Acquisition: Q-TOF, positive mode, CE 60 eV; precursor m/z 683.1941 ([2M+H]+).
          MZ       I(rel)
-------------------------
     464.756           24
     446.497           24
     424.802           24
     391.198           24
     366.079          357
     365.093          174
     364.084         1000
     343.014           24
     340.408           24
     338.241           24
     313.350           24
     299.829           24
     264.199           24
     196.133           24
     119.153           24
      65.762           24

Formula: C18H16ClN3O2
Precursor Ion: C36H33Cl2N6O4+
Name: N-(2-chloro-5-propanamidophenyl)-1H-indole-7-carboxamide
Smiles: CCC(=O)Nc1ccc(Cl)c(NC(=O)c2cccc3cc[nH]c23)c1
